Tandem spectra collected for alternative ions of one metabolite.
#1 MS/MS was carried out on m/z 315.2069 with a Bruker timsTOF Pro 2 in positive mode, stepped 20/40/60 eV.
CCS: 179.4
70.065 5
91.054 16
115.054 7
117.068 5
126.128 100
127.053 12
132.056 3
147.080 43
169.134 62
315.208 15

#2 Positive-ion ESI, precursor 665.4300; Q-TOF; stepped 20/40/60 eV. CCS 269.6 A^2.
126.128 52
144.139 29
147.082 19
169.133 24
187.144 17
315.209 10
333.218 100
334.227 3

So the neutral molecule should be 332.2102 from 315.2069 as [M+H-H2O]+; 332.2114 from 665.4300 as [2M+H]+.
{"formula": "C19H28N2O3", "fragments": "from the [2M+H]+ precursor, 333.218 C19H29N2O3+; 169.133 C9H17N2O+; 147.082 C10H11O+; 144.139 C8H18NO+; 126.128 C8H16N+", "smiles": "C1(C)(C)CN(C(=O)NC2CCc3c(OC)cccc32)CC(C)(C)O1"}
